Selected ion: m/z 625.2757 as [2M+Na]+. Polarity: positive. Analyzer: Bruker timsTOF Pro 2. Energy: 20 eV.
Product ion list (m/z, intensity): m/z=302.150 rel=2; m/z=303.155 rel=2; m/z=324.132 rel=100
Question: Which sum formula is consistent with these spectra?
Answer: C16H19N3O3
Question: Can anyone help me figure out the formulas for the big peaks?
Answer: 324.132 C16H19N3NaO3+
Question: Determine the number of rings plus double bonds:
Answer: 9
